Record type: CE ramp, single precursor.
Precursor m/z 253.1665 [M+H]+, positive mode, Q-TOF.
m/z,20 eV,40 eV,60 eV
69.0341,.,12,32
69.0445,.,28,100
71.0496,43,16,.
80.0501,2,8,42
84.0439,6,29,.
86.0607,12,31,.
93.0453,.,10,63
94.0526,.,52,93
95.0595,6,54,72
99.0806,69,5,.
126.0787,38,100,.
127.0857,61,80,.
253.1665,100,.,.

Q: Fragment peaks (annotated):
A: 99.0806 C6H11O+; 94.0526 C5H6N2+; 93.0453 C5H5N2+; 86.0607 C4H8NO+; 84.0439 C4H6NO+; 80.0501 C5H6N+; 71.0496 C4H7O+; 69.0341 C4H5O+
Q: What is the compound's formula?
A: C12H20N4O2
Q: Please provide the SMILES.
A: CCOC1CC(NC2COCC2n2ccnn2)C1
